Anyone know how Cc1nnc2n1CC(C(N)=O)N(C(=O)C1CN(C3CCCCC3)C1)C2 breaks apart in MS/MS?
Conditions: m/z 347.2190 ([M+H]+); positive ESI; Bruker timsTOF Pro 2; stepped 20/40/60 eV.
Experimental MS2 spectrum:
over 30%: [347.2202 [C17H27N6O2+]	265.1415 [C11H17N6O2+]	236.1150 [C10H14N5O2+]	219.0885 [C10H11N4O2+]]
5 to 30%: [191.0935 [C9H11N4O+]	182.1042 [C7H12N5O+]	137.0830 [C6H9N4+]	96.0562 [C4H6N3+]]
Collision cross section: 183.0
